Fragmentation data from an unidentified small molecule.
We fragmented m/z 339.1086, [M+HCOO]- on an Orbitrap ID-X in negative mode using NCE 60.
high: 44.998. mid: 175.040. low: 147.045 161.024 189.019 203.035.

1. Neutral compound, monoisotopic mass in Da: 294.1103
2. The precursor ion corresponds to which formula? C16H19O8-
3. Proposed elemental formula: C15H18O6
4. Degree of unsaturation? 7
5. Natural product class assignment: Shikimates and Phenylpropanoids; Coumarins
6. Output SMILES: COc1cc2oc(=O)ccc2cc1C(O)C(O)C(C)(C)O
7. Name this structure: Angelitriol
8. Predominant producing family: Apiaceae
